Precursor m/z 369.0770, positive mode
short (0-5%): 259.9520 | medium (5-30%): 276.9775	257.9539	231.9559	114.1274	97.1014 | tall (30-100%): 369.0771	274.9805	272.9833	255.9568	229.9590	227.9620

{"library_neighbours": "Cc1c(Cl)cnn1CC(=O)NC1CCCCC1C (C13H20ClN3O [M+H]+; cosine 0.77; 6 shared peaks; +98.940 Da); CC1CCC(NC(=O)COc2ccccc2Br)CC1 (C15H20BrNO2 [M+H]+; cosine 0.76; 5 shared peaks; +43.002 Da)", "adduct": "[M+H]+", "formula": "C17H18Cl2N2O3", "precursor_ion": "C17H19Cl2N2O3+", "fragments": "272.9833 C10H7Cl2N2O3+, 255.9568 C10H4Cl2NO3+, 227.9620 C9H4Cl2NO2+", "rdbe": "9", "smiles": "CC1CCC(NC(=O)CN2C(=O)c3cc(Cl)c(Cl)cc3C2=O)CC1", "instrument": "Bruker timsTOF Pro 2", "collision_energy": "20 eV", "ccs": "189.3"}
